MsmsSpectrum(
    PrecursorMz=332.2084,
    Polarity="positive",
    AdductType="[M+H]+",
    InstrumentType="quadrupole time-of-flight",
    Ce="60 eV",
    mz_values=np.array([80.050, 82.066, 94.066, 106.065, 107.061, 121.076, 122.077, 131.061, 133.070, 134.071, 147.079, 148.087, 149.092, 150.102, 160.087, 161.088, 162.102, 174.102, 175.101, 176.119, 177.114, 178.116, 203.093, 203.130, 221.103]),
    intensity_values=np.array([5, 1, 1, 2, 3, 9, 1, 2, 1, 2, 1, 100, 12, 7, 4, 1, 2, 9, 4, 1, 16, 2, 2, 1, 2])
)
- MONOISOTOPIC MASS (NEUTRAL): 331.2008
- Precursor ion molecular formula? C17H26N5O2+
- Can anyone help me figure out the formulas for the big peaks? 177.114 C9H13N4+; 148.087 C8H10N3+; 121.076 C7H9N2+
- Determine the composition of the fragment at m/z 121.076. C7H9N2+
- Seeing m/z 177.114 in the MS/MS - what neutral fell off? C8H13NO2
- Deduce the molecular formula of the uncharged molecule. C17H25N5O2
- Unsaturation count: 8
- What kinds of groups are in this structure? tertiary amine, aniline nitrogen, carbamate, piperazine, pyrimidine
- Compound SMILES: CN1CCN(c2ncc3c(n2)CCN(C(=O)OCC2CC2)C3)CC1
